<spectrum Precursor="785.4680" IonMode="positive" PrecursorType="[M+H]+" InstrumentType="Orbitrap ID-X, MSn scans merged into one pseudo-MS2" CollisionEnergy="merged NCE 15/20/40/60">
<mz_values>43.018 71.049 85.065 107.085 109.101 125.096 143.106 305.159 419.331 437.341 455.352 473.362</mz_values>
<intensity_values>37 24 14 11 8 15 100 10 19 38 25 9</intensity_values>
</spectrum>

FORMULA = C41H68O14
FRAGMENTS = 455.352 C30H47O3+, 437.341 C30H45O2+, 419.331 C30H43O+, 143.106 C8H15O2+, 125.096 C8H13O+, 85.065 C5H9O+, 71.049 C4H7O+, 43.018 C2H3O+
CLASS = Lipids and lipid-like molecules / Steroids and steroid derivatives
SMILES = CC(C)(OC1OC(CO)C(O)C(O)C1O)C1CCC(C)(C2C(O)CC3(C)C4CC(O)C5C(C)(C)C(OC6OCC(O)C(O)C6O)CCC56CC46CCC23C)O1
NAME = Isoastragaloside IV
